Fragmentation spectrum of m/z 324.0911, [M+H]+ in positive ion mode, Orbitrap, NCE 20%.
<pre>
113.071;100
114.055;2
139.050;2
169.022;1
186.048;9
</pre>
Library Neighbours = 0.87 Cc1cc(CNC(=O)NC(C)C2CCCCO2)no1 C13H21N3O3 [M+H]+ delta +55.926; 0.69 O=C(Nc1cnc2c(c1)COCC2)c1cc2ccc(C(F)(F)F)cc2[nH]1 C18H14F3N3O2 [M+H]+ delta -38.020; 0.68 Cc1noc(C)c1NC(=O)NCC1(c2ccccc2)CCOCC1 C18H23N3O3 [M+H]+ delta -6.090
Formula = C15H15ClFN3O2
Fragments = 186.048 C9H10ClFN+, 113.071 C5H9N2O+
Smiles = N(Cc1cc(C)on1)C(=O)NC1CC1c1ccc(Cl)c(F)c1
